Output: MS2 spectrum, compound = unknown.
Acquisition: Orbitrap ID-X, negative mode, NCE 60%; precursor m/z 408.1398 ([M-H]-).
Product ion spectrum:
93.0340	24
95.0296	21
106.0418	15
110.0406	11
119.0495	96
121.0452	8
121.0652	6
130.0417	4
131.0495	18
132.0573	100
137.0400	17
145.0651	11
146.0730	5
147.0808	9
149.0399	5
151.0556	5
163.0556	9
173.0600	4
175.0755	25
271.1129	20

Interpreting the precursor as [M-H]- gives M = 408.1398 + 1.0073, i.e. 409.1471 Da.
76 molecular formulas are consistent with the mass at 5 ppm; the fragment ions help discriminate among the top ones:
C17H18F3N7O2 -0.8 ppm, 100%
C27H20FNO2 -1.8 ppm, 100%
C16H22F3N3O6 +2.5 ppm, 100%
C24H21F2NO3 -4.6 ppm, 100%
Coverage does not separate C24H21F2NO3 from C17H18F3N7O2; the formula is C24H21F2NO3 (-4.6 ppm, RDBE 14).
Product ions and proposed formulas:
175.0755 C11H11O2-, loss of C13H9F2NO
132.0573 C9H8O-, loss of C15H12F2NO2
119.0495 C8H7O-, loss of C16H13F2NO2
95.0296 C6H4F-, loss of C18H16FNO3
93.0340 C6H5O-, loss of C18H15F2NO2
Substructures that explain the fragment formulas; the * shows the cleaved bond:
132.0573 *CCC(O)c1ccc(*)cc1
119.0495 *CC(O)c1ccc(*)cc1
93.0340 *c1ccc(O)cc1
Taken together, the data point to Ezetimibe (C24H21F2NO3; c1(F)ccc(C(O)CCC2C(=O)N(c3ccc(F)cc3)C2c2ccc(O)cc2)cc1).
Class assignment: Beta lactams
